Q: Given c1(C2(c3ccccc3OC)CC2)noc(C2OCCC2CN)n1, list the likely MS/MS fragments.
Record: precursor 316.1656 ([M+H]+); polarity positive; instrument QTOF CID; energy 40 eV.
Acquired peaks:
{"masses": [91.055, 107.050, 115.055, 117.071, 119.086, 131.050, 132.058, 146.075, 147.082, 157.077, 158.085, 162.091, 173.078, 174.080, 186.080, 189.103], "heights": [999, 178, 148, 136, 125, 82, 208, 165, 221, 87, 265, 101, 112, 623, 94, 195], "assignment": ["C7H7+", "C7H7O+", "C9H7+", "C9H9+", "C9H11+", "C9H7O+", "C7H6N3+", "C10H10O+", "C10H11O+", "C10H9N2+", "C10H10N2+", "", "", "C10H10N2O+", "C11H10N2O+", "C11H13N2O+"]}
Collision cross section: 171.7
